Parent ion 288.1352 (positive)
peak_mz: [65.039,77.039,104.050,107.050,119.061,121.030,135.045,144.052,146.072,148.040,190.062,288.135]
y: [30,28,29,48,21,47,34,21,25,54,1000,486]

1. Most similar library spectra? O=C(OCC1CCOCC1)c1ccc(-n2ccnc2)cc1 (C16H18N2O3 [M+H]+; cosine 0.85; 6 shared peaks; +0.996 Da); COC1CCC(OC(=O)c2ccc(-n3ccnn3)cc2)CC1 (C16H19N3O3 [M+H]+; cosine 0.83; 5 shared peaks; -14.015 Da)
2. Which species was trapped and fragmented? [M+H]+
3. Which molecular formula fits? C15H17N3O3
4. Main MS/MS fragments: 190.062 C9H8N3O2+; 135.045 C8H7O2+; 121.030 C7H5O2+; 107.050 C7H7O+
5. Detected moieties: ester, benzene ring
6. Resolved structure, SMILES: CC1(COC(=O)c2ccc(-n3cnnc3)cc2)CCCO1
7. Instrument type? Bruker timsTOF Pro 2
8. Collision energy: 20/40/60 eV combined
9. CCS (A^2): 180.1
